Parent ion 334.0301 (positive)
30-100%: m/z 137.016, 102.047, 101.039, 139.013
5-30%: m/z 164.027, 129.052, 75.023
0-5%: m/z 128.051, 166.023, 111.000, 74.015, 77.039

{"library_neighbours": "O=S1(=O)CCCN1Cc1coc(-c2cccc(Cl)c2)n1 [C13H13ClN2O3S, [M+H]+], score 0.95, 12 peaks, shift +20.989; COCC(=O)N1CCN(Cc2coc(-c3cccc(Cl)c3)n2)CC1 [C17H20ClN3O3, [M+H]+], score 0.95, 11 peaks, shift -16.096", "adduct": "[M+H]+", "formula": "C16H12ClNO3S", "smiles": "O=S(=O)(Cc1coc(-c2cccc(Cl)c2)n1)c1ccccc1", "instrument": "Bruker timsTOF Pro 2", "collision_energy": "60 eV", "ccs": "174.3"}
